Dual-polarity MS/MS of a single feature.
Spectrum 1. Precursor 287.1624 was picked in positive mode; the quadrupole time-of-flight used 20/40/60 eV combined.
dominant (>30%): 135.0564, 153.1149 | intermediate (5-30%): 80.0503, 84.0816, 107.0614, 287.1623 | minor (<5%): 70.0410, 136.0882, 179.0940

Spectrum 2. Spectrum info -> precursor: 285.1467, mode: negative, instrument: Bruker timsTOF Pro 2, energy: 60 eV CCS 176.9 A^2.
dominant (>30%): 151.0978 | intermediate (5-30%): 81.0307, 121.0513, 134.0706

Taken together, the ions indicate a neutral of 286.1551 from 287.1624 as [M+H]+, 286.1540 from 285.1467 as [M-H]-.
formula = C14H18N6O
fragments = from the [M+H]+ precursor, 153.1149 C7H13N4+; 135.0564 C7H7N2O+; 107.0614 C6H7N2+; 84.0816 C5H10N+; 80.0503 C5H6N+
smiles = O=C(c1c[nH]nc1C1CC1)N1CCCCC1c1nnc[nH]1
